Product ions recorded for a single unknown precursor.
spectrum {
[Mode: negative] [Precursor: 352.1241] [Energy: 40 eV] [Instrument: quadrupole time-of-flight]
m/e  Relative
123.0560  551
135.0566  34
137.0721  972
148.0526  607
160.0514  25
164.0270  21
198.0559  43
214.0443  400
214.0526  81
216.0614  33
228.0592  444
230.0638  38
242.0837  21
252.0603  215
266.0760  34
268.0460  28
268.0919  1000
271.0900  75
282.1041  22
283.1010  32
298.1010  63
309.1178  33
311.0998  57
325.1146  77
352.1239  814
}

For [M-H]- the neutral molecule weighs 352.1241 + 1.0073 = 353.1314.
Formula: C18H19N5OS, +1.0 ppm, RDBE 12 (one of 68 candidates at 10 ppm).
Peak-by-peak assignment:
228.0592 C12H10N3S-, loss of C6H8N2O
214.0443 C11H8N3S-, loss of C7H10N2O
148.0526 C7H6N3O-, loss of C11H12N2S
137.0721 C7H9N2O-, loss of C11H9N3S
123.0560 C6H7N2O-, loss of C12H11N3S
Each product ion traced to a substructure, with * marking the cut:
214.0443 *N(*)c1ncnc2sc3c(c12)CCC(C)C3
148.0526 *N1Cc2nc(C)nc(O)c2C1
137.0721 *Cc1nc(C)nc(O)c1C*
Conclusion: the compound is Cc1nc(O)c2c(n1)CN(c1ncnc3sc4c(c13)CCC(C)C4)C2, formula C18H19N5OS.
Be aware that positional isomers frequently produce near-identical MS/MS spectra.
